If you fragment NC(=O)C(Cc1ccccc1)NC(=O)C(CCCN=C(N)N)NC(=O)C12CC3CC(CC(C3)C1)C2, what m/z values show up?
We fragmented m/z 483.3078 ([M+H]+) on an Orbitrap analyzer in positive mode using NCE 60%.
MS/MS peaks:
70.065	25 C4H8N+
72.080	8
95.060	4 C5H7N2+
97.076	6 C5H9N2+
112.087	8 C5H10N3+
113.071	3
114.102	15 C5H12N3+
120.081	16 C8H10N+
130.097	6
135.117	100 C10H15+
180.138	15 C11H18NO+
274.192	3
